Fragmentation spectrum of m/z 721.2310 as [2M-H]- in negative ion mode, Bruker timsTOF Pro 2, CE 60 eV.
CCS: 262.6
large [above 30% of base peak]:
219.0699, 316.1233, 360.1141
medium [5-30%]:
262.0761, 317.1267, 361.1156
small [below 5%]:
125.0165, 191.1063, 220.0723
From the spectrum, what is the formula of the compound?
C18H20ClN3O3
What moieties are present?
carboxylic acid, amide, benzene ring, pyrrolidine, pyrazole, aryl chloride
Q: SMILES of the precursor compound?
Cc1nn(Cc2ccc(Cl)cc2)c(C)c1C(=O)N1CCC(C(=O)O)C1
